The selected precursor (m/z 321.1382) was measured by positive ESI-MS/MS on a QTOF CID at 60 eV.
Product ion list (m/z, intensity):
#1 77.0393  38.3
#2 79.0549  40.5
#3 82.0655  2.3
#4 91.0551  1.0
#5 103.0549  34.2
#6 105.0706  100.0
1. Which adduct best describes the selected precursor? [M+H]+
2. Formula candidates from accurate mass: C15H20N4O2S (+0.7 ppm), C12H21FN4O3S (-2.9 ppm), C9H22F2N4O4S (-6.4 ppm), C8H20F3N6O2P (-8.8 ppm); 47 CHNOPSFCl formulas within 10 ppm
3. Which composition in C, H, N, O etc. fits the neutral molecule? C15H20N4O2S
4. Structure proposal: Cc1ccc(S(=O)(=O)N2CCCC(n3ccnn3)C2)c(C)c1
